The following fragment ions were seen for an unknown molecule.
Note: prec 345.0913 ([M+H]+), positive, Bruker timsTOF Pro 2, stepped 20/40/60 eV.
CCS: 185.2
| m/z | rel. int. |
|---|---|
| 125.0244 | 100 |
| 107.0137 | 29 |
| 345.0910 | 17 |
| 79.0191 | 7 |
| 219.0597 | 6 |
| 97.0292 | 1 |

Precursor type [M+H]+; M(neutral) = 345.0913 - 1.0073 = 344.0840 Da.
Mass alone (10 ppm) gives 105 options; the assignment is C17H16N2O4S, error +2.7 ppm, RDBE 11.
Interpretation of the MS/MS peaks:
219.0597 C11H11N2OS+, loss of C6H6O3
125.0244 C6H5O3+, loss of C11H12N2OS
107.0137 C6H3O2+, loss of C11H14N2O2S
79.0191 C5H3O+, loss of C12H14N2O3S
Record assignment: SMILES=CC1CCc2c(sc3ncn(Cc4cc(C(=O)O)co4)c(=O)c23)C1; formula=C17H16N2O4S
